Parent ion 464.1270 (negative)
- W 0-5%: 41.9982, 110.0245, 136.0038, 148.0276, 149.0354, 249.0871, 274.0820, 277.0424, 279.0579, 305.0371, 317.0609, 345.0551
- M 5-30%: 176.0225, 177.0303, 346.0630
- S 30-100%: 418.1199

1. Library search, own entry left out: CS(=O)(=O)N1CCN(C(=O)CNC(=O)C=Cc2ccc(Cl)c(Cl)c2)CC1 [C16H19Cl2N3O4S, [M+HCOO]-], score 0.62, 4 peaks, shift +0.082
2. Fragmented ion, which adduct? [M+HCOO]-
3. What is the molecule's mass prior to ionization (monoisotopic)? 419.1293
4. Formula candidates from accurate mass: C20H19F2N3O5 (-1.1 ppm), C19H17N9OS (+2.7 ppm), C23H21N3O3S (-3.7 ppm); 95 CHNOPSFCl formulas within 5 ppm
5. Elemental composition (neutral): C20H19F2N3O5
6. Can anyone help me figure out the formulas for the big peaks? 249.0871 C12H13N2O4-; 177.0303 C8H5N2O3-; 110.0245 C5H4NO2-
7. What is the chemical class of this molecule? Pyridinecarboxylic acids and derivatives
8. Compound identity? Dolutegravir
9. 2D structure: c1c(C(=O)NCc2ccc(F)cc2F)c(=O)c(O)c2n1CC1OCCC(C)N1C2=O
10. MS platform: Orbitrap ID-X, MSn scans merged into one pseudo-MS2
11. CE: stepped or merged NCE 15/20/40/60
